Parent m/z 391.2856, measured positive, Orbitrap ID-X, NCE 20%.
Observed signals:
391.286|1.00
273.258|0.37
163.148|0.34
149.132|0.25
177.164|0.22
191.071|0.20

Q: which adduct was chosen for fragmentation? [M+H-H2O]+. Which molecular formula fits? C24H40O5. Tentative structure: C=C1CCC2C(C)(C)C(O)CCC2(C)C1CCC(C)CCOC(=O)CCC(=O)O.
